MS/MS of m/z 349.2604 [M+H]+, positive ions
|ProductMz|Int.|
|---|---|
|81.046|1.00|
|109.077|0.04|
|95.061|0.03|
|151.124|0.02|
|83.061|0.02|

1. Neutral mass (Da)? 348.2525
2. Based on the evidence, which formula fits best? C19H32N4O2
3. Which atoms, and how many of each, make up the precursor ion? C19H33N4O2+
4. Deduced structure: CCC(CC)n1ccc(CN2CCCC(O)(C(=O)N3CCCC3)C2)n1
5. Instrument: Bruker timsTOF Pro 2
6. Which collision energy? 60 eV
7. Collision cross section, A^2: 187.6
